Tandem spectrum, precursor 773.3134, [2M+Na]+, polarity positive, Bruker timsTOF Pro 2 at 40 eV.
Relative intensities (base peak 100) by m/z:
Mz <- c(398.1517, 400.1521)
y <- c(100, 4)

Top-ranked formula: C19H25N3O3S.
